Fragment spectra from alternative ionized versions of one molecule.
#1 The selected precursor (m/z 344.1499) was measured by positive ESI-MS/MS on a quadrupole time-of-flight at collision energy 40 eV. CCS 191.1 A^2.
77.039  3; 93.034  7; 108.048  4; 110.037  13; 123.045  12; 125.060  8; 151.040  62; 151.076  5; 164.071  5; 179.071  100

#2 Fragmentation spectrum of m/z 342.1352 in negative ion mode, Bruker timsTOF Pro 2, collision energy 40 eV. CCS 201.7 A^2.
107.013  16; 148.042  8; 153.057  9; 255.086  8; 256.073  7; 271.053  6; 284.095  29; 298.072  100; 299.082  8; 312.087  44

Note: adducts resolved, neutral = 343.1426 from 344.1499 as [M+H]+, 343.1425 from 342.1352 as [M-H]-.
1. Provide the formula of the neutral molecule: C19H21NO5
2. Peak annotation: from the [M-H]- precursor, 312.087 C17H14NO5-, 298.072 C16H12NO5-, 284.095 C16H14NO4-, 153.057 C8H9O3-, 148.042 C8H6NO2-
3. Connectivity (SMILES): CCOC(=O)c1ccc(NC(=O)c2ccc(OC)c(OCC)c2)cc1
